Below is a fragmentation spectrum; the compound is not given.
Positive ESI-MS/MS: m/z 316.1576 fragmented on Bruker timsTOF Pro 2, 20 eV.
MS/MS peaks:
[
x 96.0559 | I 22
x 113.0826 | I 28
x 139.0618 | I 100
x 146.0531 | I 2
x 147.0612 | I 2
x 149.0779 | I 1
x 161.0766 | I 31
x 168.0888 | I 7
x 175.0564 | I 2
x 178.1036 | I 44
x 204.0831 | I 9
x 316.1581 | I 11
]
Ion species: [M+H]+
Which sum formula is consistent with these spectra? C16H18FN5O
Compound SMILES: Cn1cnc(CNC(=O)N2CC=C(c3ccc(F)cc3)CC2)n1
